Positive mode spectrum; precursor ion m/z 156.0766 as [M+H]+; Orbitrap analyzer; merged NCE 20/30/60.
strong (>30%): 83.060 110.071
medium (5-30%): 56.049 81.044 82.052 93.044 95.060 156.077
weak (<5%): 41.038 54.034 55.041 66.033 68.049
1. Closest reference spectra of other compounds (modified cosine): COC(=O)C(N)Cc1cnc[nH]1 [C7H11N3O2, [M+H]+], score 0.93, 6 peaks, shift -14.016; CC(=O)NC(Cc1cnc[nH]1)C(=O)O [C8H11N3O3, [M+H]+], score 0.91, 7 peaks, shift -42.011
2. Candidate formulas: C6H9N3O2 (-1.0 ppm)
3. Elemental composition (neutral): C6H9N3O2
4. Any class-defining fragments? 110.071 = histidine immonium
5. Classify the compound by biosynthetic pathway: Amino acids and Peptides > Small peptides
6. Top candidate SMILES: NC(Cc1cnc[nH]1)C(=O)O
7. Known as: L-histidine
8. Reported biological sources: Caenorhabditis elegans, Phaseolus vulgaris and others
